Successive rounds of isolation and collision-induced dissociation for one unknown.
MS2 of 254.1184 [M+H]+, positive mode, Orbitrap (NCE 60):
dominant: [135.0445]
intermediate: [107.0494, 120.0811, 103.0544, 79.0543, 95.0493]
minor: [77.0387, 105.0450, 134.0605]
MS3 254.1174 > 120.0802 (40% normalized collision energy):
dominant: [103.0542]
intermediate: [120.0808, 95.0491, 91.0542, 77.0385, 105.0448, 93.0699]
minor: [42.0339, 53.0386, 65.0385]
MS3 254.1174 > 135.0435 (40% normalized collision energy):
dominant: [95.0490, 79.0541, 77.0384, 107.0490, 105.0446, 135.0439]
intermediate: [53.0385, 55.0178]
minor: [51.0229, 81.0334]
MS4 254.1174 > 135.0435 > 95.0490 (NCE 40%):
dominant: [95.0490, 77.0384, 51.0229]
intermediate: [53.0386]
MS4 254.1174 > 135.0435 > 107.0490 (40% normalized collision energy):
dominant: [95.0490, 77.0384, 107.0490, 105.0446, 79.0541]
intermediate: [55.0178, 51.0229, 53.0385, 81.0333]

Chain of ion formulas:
C16H16NO2+ -(C8H6O2)-> C8H10N+
C16H16NO2+ -(C8H9N)-> C8H7O2+ -(C2O)-> C6H7O+
C16H16NO2+ -(C8H9N)-> C8H7O2+ -(CO)-> C7H7O+
Top-ranked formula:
C16H15NO2
Structure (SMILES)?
c1cc(C2=NC(c3ccccc3)CO2)c(O)cc1C
Compound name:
2-[(4S)-4,5-Dihydro-4-phenyl-2-oxazolyl]-5-methylphenol
